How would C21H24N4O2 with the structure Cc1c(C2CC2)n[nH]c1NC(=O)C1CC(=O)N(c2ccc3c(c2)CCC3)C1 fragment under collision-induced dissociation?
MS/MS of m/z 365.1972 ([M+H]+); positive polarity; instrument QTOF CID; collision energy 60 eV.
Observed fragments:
91.055 [138]
97.064 [30]
115.055 [127]
117.070 [125]
118.071 [169]
119.063 [35]
119.085 [32]
130.065 [71]
131.073 [67]
138.103 [135]
144.081 [41]
146.097 [1000]
150.103 [27]
164.083 [27]
174.103 [468]
192.114 [102]
